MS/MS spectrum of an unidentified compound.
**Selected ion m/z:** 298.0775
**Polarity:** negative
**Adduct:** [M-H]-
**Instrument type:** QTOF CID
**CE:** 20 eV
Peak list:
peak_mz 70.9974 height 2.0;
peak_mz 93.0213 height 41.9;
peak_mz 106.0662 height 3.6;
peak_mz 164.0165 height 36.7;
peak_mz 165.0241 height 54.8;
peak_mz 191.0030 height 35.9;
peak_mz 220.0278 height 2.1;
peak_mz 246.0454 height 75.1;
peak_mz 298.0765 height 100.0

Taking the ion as [M-H]-, the neutral mass is 298.0775 + 1.0073 = 299.0848 Da.
Taking C14H13N5OS from the 40 candidates at 10 ppm (+2.3 ppm error, RDBE 11).
Identify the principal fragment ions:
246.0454 C10H8N5OS-, loss of C4H4
191.0030 C7H3N4OS-, loss of C7H9N
165.0241 C6H5N4S-, loss of C8H7NO
164.0165 C8H6NOS-, loss of C6H6N4
106.0662 C7H8N-, loss of C7H4N4OS
Substructures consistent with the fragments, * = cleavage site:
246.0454 *N(CC#C)C(=O)Cc1csc(-c2nnc[nH]2)n1
191.0030 *C(=O)Cc1csc(-c2nnc[nH]2)n1
165.0241 *Cc1csc(-c2nnc[nH]2)n1
106.0662 *N(CC#C)CC#CC
With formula C14H13N5OS, the structure that explains the spectrum is C(#CC)CN(CC#C)C(=O)Cc1csc(-c2nnc[nH]2)n1.
